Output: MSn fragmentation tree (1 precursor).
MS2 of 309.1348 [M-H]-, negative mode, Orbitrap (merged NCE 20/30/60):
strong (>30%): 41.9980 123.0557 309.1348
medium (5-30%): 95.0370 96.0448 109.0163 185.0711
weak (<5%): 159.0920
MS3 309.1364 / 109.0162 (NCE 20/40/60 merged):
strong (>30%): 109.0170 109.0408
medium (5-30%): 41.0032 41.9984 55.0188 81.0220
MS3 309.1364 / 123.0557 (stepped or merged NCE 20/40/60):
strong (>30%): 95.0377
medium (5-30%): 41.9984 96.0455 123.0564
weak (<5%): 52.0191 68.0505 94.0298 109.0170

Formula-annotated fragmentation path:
C17H17N4O2-, minus C11H10N2O gives C6H7N2O-
formula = C17H18N4O2
smiles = c1(=O)ccc(C)nn1CC(=O)NCCc1c[nH]c2ccccc12
